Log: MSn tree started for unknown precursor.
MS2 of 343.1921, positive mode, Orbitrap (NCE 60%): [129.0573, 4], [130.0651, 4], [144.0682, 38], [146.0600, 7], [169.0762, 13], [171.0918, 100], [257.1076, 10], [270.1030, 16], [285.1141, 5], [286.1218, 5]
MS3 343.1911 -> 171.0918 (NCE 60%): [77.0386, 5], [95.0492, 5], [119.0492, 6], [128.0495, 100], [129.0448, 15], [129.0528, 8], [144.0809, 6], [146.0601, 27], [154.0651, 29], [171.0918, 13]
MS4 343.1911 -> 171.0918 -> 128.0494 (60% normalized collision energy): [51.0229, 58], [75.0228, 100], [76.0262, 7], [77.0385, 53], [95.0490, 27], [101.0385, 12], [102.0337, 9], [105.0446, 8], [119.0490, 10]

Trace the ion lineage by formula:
C22H23N4+ -(C11H12N2)-> C11H11N2+ -(C2H5N)-> C9H6N+
ADDUCT	[M+H]+
FORMULA	C22H22N4
SMILES	CCn1c(=NN=c2ccc3ccccc3n2CC)ccc2ccccc21
